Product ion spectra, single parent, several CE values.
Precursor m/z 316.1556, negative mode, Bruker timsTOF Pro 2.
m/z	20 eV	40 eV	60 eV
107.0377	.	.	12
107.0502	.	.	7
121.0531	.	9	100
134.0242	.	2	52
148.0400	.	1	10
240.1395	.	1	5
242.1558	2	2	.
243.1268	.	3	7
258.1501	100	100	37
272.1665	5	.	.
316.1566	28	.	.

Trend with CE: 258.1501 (C16H20NO2-) dominant early, 121.0531 (C7H7NO-) dominant late.
{"adduct": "[M-H]-", "formula": "C18H23NO4", "smiles": "Cc1cc(OCC(=O)O)ccc1NC(=O)CC1CC2CCC1C2"}
